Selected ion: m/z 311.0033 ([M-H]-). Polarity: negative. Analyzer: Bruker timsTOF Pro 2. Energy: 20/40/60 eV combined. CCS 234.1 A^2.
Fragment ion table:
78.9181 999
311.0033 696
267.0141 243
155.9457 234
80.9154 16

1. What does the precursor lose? CO2 (carbon dioxide) to 267.0141
2. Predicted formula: C12H13BrN2O3
3. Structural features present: carboxylic acid, amide, pyridine, pyrrolidine, aryl bromide
4. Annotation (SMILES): CC1(C(=O)O)CCN(C(=O)c2ccncc2Br)C1
